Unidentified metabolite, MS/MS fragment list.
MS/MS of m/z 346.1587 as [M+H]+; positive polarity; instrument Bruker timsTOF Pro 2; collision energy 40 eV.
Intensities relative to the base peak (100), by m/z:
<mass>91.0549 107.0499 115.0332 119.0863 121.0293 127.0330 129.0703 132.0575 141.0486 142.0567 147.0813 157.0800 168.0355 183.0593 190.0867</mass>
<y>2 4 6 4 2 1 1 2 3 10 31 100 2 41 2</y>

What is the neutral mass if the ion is [M+H]+? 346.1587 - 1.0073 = 345.1514 Da.
Elemental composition C18H23N3O2S (+0.9 ppm, RDBE 9), picked from 57 formulas within 10 ppm.
Subformula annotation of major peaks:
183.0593 C8H11N2OS+, loss of C10H13NO
157.0800 C7H13N2S+, loss of C11H11NO2
147.0813 C10H11O+, loss of C8H13N3OS
142.0567 C6H10N2S+, loss of C12H14NO2
119.0863 C9H11+, loss of C9H13N3O2S
115.0332 C4H7N2S+, loss of C14H17NO2
107.0499 C7H7O+, loss of C11H17N3OS
Assign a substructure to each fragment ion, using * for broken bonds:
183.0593 *C(=O)Nc1nc(C(C)C)c(C)s1
157.0800 *Nc1nc(C(C)C)c(C)s1
147.0813 *CCCC(*)c1ccc(O)cc1
115.0332 *Nc1nc(*)c(C)s1
ID: Cc1sc(NC(=O)N2CCCC2c2ccc(O)cc2)nc1C(C)C  FORMULA: C18H23N3O2S
